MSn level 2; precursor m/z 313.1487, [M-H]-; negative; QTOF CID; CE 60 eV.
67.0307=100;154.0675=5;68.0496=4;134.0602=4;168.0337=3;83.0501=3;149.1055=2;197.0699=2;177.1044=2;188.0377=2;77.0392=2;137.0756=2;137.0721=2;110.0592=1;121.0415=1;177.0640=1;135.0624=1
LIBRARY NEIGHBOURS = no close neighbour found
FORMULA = C14H20F2N4O2
PRECURSOR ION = C14H19F2N4O2-
FRAGMENTS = 154.0675 C8H9FNO-, 68.0496 C4H6N-, 67.0307 C3H3N2-
GROUPS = amide; piperidine; pyrazole
SMILES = CCn1nccc1C(=O)N1CCCCC1C(=O)NCC(F)F
